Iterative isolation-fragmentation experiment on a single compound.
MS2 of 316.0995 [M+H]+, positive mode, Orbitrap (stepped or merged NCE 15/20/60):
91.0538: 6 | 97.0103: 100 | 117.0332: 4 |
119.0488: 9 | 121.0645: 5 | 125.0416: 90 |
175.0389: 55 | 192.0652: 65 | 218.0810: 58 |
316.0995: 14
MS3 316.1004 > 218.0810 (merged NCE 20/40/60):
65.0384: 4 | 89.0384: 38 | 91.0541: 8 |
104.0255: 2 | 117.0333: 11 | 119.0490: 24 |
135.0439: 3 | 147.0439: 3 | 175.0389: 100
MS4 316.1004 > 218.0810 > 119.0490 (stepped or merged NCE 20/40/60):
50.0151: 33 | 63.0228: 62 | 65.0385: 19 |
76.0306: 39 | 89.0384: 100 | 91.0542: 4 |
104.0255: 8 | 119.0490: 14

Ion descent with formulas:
C17H18NO3S+ -(C5H6S)-> C12H12NO3+ -(C4H5NO2)-> C8H7O+
Question: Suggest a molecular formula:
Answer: C17H17NO3S
Question: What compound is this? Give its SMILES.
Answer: COc1cccc2cc(C(=O)NC(C)Cc3cccs3)oc12
